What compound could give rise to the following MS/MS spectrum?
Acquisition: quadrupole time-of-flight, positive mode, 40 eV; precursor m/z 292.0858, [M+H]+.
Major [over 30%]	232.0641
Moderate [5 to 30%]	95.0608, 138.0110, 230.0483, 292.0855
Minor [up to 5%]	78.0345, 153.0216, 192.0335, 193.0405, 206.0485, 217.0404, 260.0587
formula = C14H14ClN3O2
smiles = COC(=O)C1CCn2c(nnc2-c2cccc(Cl)c2)C1
